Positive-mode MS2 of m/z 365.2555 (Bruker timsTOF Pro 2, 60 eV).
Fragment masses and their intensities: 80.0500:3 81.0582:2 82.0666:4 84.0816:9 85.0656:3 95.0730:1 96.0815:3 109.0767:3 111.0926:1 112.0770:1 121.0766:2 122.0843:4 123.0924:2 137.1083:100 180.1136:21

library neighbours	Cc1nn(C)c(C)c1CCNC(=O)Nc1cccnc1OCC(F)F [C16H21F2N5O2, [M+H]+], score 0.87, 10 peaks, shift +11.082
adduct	[M+H]+
candidate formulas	C12H32N10OS (+0.3 ppm), C19H32N4O3 (+2.1 ppm), C19H40O2S2 (+3.4 ppm); 21 CHNOPSFCl formulas within 10 ppm
formula	C19H32N4O3
smiles	C1CC(OCC2CCCO2)CCN1C(=O)NCCc1c(C)nn(C)c1C
